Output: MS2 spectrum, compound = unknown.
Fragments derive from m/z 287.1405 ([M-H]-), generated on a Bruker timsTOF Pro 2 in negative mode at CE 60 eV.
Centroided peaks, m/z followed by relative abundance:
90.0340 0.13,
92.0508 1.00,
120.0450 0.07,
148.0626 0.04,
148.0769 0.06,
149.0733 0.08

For [M-H]- the neutral molecule weighs 287.1405 + 1.0073 = 288.1478.
Considering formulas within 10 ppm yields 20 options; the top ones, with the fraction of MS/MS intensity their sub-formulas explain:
C9H20N8OS -1.0 ppm, 100%
C16H20N2O3 +1.3 ppm, 100%
C13H21FN2O4 -2.6 ppm, 100%
Tied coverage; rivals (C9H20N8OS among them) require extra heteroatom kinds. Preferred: C16H20N2O3, +1.3 ppm, RDBE 8.
Interpretation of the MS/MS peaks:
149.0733 C8H9N2O-, loss of C8H10O2
148.0769 C9H10NO-, loss of C7H9NO2
148.0626 C8H8N2O-, loss of C8H11O2
120.0450 C7H6NO-, loss of C9H13NO2
92.0508 C6H6N-, loss of C10H13NO3
90.0340 C6H4N-, loss of C10H15NO3
Structure: Cc1nc(C(=O)N(C)CC2CC=CCC2)ccc1C(=O)O (C16H20N2O3).
